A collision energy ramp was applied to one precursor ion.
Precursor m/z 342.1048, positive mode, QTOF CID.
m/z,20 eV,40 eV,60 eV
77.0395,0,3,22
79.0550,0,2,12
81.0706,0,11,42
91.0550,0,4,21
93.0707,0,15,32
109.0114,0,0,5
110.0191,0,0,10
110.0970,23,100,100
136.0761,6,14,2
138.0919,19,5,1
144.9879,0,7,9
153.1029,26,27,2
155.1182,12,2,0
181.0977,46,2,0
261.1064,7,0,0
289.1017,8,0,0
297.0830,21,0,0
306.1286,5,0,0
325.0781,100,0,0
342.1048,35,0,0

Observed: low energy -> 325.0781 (C15H18ClN2O2S+) base peak; high energy -> 110.0970 (C7H12N+) base peak.
adduct: [M+H]+
fragments: 325.0781 C15H18ClN2O2S+; 297.0830 C14H18ClN2OS+; 181.0977 C9H13N2O2+; 155.1182 C8H15N2O+; 153.1029 C8H13N2O+; 138.0919 C8H12NO+; 136.0761 C8H10NO+; 110.0970 C7H12N+
formula: C15H20ClN3O2S
smiles: NC(=O)C12CCCC1CN(C(=O)NCCc1ccc(Cl)s1)C2
